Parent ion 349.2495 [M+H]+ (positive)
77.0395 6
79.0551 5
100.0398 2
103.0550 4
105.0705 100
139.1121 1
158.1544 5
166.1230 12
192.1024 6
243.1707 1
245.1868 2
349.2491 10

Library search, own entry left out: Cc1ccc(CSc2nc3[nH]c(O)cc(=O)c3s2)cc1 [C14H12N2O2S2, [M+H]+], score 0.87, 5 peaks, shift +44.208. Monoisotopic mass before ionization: 348.2413. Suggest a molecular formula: C20H32N2O3. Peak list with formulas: 192.1024 C11H14NO2+; 166.1230 C10H16NO+; 158.1544 C9H20NO+; 105.0705 C8H9+; 103.0550 C8H7+; 79.0551 C6H7+; 77.0395 C6H5+. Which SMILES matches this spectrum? Cc1ccc(CN(CCO)C(=O)NCC2CCOC2C(C)(C)C)cc1. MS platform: Bruker timsTOF Pro 2. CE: stepped 20/40/60 eV. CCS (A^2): 187.5.
